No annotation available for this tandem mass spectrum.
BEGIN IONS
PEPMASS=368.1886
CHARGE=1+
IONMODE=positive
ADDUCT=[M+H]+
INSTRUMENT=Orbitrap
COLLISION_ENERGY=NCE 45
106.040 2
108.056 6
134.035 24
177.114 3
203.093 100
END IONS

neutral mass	367.1808
precursor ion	C20H23FN5O+
fragments	203.093 C10H11N4O+
formula	C20H22FN5O
groups	urea, benzene ring, pyridine, aryl fluoride
smiles	CC(C)c1nnc2ccc(NC(=O)NC3CC(c4cccc(F)c4)C3)cn12
